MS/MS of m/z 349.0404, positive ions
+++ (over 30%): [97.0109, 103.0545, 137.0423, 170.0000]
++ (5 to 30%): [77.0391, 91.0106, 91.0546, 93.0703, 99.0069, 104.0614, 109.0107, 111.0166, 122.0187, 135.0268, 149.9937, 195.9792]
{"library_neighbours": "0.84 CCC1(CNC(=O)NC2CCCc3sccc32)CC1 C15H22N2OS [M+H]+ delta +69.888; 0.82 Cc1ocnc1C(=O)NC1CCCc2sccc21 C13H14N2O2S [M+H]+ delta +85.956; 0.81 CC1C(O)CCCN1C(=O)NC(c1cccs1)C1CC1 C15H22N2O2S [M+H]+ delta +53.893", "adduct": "[M+H]+", "neutral_mass": "348.0326", "formula": "C12H11F3N4OS2", "fragments": "170.0000 C3H3F3N3S+, 137.0423 C8H9S+, 97.0109 C5H5S+", "groups": "urea; pyrrolidine; thiophene; trifluoromethyl", "smiles": "O=C(Nc1nnc(C(F)(F)F)s1)N1CCCC1c1cccs1", "instrument": "Bruker timsTOF Pro 2", "collision_energy": "60 eV", "ccs": "167.8"}
